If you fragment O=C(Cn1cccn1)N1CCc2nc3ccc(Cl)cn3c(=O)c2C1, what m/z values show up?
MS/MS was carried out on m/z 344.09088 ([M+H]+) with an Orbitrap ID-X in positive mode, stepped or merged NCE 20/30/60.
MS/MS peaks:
81.04459 56
130.00537 72
155.06025 204
156.06812 61
191.03708 560
219.03232 999
236.05896 39
344.09080 419
